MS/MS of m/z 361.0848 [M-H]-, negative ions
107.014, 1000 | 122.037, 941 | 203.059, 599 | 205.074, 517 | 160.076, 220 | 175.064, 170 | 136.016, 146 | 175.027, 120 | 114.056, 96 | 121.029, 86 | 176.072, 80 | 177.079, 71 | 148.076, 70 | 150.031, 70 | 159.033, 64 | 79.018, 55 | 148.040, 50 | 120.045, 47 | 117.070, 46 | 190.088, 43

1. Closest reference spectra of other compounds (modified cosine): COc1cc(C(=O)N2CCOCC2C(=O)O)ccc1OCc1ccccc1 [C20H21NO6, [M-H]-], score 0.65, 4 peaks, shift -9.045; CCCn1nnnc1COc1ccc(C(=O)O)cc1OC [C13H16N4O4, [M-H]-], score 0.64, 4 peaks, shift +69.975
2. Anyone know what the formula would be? C17H18N2O5S
3. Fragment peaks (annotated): 205.074 C11H11NO3-; 203.059 C11H9NO3-; 160.076 C10H10NO-; 122.037 C7H6O2-; 107.014 C6H3O2-
4. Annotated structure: COc1cc(C(=O)N2CCCC2C(=O)O)ccc1OCc1cscn1
5. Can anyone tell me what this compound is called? 1-{3-methoxy-4-[(1,3-thiazol-4-yl)methoxy]benzoyl}pyrrolidine-2-carboxylic acid
6. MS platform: Bruker timsTOF Pro 2
7. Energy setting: 60 eV
8. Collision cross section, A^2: 176.8
